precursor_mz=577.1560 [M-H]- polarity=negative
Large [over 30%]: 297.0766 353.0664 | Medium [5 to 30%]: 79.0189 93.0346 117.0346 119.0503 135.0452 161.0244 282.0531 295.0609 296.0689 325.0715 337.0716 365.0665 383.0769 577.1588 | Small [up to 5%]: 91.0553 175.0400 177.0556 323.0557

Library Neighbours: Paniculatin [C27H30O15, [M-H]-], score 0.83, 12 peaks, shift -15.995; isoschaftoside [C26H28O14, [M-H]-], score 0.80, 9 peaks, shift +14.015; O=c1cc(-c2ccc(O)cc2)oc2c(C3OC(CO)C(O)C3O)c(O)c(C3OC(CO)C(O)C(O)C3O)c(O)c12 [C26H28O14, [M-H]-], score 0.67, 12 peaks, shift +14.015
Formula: C27H30O14
Fragments: 383.0769 C20H15O8-; 353.0664 C19H13O7-; 325.0715 C18H13O6-; 297.0766 C17H13O5-; 296.0689 C17H12O5-; 295.0609 C17H11O5-; 282.0531 C16H10O5-; 93.0346 C6H5O-
Class: Phenylpropanoids and polyketides > Flavonoids
Np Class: Shikimates and Phenylpropanoids; Flavonoids; Flavones
Groups: phenol, alcohol, benzene ring
Smiles: CC1OC(c2c(O)c(C3OC(CO)C(O)C(O)C3O)c3oc(-c4ccc(O)cc4)cc(=O)c3c2O)C(O)C(O)C1O
Name: Isoviolanthin
Instrument: Orbitrap ID-X, MSn scans merged into one pseudo-MS2
Collision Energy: merged NCE 20/40/45/60
